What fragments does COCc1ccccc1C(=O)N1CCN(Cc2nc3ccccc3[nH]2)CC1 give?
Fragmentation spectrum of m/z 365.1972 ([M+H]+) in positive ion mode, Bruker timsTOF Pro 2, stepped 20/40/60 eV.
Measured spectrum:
91.055 [24.3] / 119.050 [31.5] / 131.061 [8.6] / 149.060 [100.0] / 333.172 [13.7] /
365.199 [39.6]
Ion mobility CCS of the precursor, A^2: 183.5
